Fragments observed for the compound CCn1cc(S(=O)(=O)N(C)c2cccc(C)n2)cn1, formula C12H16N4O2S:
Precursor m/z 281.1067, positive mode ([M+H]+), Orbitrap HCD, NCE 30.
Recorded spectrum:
# above 30% of base peak
122.0839
# 5-30%
93.0573, 94.0651, 121.0761, 159.0224, 281.1071
# below 5%
185.0381
